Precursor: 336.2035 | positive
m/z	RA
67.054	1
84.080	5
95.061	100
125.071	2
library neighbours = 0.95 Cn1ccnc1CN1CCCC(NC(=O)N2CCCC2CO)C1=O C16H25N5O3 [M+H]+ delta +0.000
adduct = [M+H]+
candidate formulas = C16H25N5O3 (+1.4 ppm), C15H30ClN3O3 (-4.0 ppm), C15H29NO7 (+5.4 ppm), C14H24F3N5O (+8.7 ppm), C16H30FNO3S (+9.5 ppm); 17 CHNOPSFCl formulas within 10 ppm
formula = C16H25N5O3
fragments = 95.061 C5H7N2+; 84.080 C5H10N+
smiles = C1C(O)CCCN1C(=O)NC1CCCN(Cc2nccn2C)C1=O
instrument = Bruker timsTOF Pro 2
collision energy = 60 eV
ccs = 175.8
